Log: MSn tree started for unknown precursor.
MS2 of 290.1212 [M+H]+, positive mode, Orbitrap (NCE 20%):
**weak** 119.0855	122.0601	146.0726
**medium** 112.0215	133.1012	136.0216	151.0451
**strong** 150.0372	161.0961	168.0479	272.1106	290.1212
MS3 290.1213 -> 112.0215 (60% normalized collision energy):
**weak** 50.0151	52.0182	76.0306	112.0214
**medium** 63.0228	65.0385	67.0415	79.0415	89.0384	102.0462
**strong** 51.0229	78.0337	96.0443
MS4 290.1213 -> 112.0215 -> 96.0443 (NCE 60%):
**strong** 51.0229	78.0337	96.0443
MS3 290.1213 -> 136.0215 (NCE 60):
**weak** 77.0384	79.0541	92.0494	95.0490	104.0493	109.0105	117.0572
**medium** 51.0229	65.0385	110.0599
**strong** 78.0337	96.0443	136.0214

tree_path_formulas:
C16H20NO2S+ -(C11H14O2)-> C5H6NS+
C16H20NO2S+ -(C9H14O2)-> C7H6NS+
Q: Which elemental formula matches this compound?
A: C16H19NO2S
Q: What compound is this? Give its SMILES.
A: Cc1cccc(C)c1OCC(O)CSc1ccccn1
